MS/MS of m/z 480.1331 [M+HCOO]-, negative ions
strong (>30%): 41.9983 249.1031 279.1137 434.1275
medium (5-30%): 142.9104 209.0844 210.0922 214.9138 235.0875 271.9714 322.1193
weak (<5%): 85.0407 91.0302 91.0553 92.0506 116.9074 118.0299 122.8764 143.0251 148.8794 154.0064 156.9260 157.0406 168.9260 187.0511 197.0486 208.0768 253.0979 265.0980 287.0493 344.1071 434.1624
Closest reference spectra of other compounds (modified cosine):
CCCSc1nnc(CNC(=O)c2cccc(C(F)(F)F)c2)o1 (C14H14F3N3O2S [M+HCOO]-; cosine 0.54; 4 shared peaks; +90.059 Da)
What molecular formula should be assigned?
C24H22ClN3O3
Product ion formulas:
434.1275 C24H21ClN3O3-, 279.1137 C17H15N2O2-, 249.1031 C16H13N2O-, 210.0922 C14H12NO-, 41.9983 CNO-
Substructure-indicative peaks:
41.9983 = cyanate
Which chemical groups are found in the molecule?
amide; benzene ring; aryl chloride
Deduced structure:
Cc1ccc(C(=O)Nc2ccc(C(=O)NCCNC(=O)c3ccccc3Cl)cc2)cc1
Instrument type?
Orbitrap ID-X, MSn scans merged into one pseudo-MS2
Collision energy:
NCE 15/20/40/60 merged
